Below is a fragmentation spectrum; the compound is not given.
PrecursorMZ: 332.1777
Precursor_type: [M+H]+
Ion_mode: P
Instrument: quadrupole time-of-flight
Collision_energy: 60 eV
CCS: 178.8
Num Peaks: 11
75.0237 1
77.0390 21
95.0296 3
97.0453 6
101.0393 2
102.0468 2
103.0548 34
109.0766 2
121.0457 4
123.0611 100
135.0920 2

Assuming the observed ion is [M+H]+, M is 332.1777 - 1.0073 = 331.1704 Da.
38 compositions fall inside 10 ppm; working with C18H22FN3O2 (+2.5 ppm; RDBE 9).
Which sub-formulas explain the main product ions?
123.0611 C8H8F+, loss of C10H15N3O2
121.0457 C8H6F+, loss of C10H17N3O2
103.0548 C8H7+, loss of C10H16FN3O2
97.0453 C6H6F+, loss of C12H17N3O2
77.0390 C6H5+, loss of C12H18FN3O2; phenyl
Which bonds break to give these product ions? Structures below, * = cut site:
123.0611 *Cc1cc(F)ccc1C
121.0457 *Cc1cc(F)ccc1C
103.0548 *Cc1cc(*)ccc1C
97.0453 *c1ccc(F)cc1*
Hence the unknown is c1nn(C)c(C)c1C1CN(Cc2cc(F)ccc2C)CC1C(=O)O, corresponding to C18H22FN3O2.
